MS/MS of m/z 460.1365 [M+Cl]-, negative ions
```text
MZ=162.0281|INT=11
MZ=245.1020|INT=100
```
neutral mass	425.1675
formula	C19H22F3N5O3
smiles	O(C)c1cc(NC(=O)N2CCC(Nc3cc(C(F)(F)F)ncn3)CC2)ccc1OC
instrument	Orbitrap ID-X
collision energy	NCE 60%
